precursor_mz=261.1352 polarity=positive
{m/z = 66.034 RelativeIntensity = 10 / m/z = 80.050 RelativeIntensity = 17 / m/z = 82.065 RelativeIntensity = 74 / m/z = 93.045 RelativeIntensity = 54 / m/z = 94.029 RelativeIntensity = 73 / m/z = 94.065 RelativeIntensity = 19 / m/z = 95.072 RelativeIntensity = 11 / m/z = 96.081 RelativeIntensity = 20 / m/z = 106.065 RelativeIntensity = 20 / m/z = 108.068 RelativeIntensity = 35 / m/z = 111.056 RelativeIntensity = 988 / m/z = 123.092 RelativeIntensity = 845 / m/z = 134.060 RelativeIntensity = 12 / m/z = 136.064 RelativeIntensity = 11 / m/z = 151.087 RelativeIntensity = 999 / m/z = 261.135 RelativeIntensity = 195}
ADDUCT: [M+H]+
NEUTRAL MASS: 260.1273
CANDIDATE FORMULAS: C8H19F3N4S (-1.3 ppm), C13H16N4O2 (+2.3 ppm), C13H24OS2 (+4.1 ppm); 11 CHNOPSFCl formulas within 10 ppm
FORMULA: C13H16N4O2
NAME: N-(3-hydroxypyridin-2-yl)-2-(1,3,5-trimethyl-1H-pyrazol-4-yl)acetamide
SMILES: Cc1nn(C)c(C)c1CC(=O)Nc1ncccc1O
INSTRUMENT: Bruker timsTOF Pro 2
COLLISION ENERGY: stepped 20/40/60 eV
CCS: 160.3
